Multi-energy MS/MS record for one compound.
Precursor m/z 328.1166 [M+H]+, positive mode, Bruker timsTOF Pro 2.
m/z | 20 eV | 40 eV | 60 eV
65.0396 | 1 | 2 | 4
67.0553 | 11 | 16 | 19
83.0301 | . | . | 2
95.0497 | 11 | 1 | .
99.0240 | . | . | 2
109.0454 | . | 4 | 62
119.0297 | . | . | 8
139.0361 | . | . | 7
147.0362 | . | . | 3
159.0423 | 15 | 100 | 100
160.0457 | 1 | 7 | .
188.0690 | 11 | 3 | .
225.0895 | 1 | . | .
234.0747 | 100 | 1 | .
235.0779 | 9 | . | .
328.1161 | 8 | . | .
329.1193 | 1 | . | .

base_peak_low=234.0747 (C10H11F3NO2+); base_peak_high=159.0423 (C8H6F3+)
Question: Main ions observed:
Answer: 234.0747 C10H11F3NO2+, 188.0690 C9H9F3N+, 159.0423 C8H6F3+, 67.0553 C5H7+
Question: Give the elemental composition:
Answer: C16H16F3NO3
Question: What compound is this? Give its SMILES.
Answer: C(F)(F)(F)c1ccc(CN(CC(=O)O)C(=O)C2CC=CC2)cc1
